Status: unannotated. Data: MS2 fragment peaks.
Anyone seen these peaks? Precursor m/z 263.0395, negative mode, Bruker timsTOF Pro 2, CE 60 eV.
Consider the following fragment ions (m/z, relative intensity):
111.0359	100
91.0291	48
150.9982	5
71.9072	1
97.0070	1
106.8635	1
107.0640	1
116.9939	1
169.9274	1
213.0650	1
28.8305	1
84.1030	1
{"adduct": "[M-H]-", "formula": "C13H10ClFN2O", "smiles": "O=C(Cc1cccc(Cl)c1)Nc1ccncc1F", "name": "2-(3-chlorophenyl)-N-(3-fluoropyridin-4-yl)acetamide"}
